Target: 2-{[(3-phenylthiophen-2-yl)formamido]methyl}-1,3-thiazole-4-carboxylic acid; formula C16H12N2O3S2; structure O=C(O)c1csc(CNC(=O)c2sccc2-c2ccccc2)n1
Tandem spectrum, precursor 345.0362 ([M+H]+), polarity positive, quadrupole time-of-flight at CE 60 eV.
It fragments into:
big peaks: 115.0547
mid-size peaks: 159.0269 [C10H7S+],187.0218 [C11H7OS+]
Ion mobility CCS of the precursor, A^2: 177.5
